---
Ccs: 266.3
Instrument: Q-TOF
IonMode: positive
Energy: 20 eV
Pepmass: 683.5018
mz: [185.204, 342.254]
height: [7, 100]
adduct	[2M+H]+
neutral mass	341.2467
formula	C21H31N3O
groups	tertiary amine; benzene ring; pyridine; piperidine
smiles	CC(C)CN(Cc1c[nH]c(=O)c2ccccc12)CC1CCN(C)CC1
